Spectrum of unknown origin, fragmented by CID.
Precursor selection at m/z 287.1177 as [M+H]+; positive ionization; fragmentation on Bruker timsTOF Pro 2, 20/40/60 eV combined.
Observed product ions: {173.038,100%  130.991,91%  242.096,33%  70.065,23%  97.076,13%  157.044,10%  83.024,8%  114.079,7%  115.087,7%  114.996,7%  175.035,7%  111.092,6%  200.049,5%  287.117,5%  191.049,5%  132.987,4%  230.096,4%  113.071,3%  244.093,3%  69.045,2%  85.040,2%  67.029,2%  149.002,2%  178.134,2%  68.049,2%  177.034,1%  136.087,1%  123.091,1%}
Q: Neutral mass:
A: 286.1100
Q: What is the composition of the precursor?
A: C11H19N4O3S+
Q: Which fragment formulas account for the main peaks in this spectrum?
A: 242.096 C10H16N3O2S+, 173.038 C6H9N2O2S+, 130.991 C3H3N2O2S+
Q: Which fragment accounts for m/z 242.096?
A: C10H16N3O2S+
Q: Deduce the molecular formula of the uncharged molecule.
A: C11H18N4O3S
Q: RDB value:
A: 5
Q: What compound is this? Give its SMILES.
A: CC(C)n1cc(S(=O)(=O)N(CC(N)=O)C2CC2)cn1
Q: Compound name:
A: 2-[N-cyclopropyl-1-(propan-2-yl)-1H-pyrazole-4-sulfonamido]acetamide
